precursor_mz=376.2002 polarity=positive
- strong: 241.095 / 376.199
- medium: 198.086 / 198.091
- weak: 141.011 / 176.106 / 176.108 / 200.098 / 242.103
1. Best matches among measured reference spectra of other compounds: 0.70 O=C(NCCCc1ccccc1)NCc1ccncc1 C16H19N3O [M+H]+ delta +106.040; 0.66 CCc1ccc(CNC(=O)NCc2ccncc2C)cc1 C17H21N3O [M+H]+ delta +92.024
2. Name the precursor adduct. [M+Na]+
3. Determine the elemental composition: C21H27N3O2
4. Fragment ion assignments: 241.095 C12H14N2NaO2+
5. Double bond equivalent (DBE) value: 10
6. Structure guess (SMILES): CC(C)C(=O)Nc1ccc(CNC(=O)N(C)C(C)c2ccccc2)cc1
7. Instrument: Bruker timsTOF Pro 2
8. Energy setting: 40 eV
9. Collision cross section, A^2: 182.3
